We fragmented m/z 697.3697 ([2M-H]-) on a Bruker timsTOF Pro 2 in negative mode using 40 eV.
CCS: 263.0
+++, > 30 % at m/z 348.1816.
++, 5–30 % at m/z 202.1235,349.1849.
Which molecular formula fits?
C19H27NO5
Fragment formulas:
348.1816 C19H26NO5-, 202.1235 C13H16NO-
Hydrogen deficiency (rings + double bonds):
7
Inferred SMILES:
CC(C)CC(NC(=O)c1ccccc1COC1CCOCC1)C(=O)O
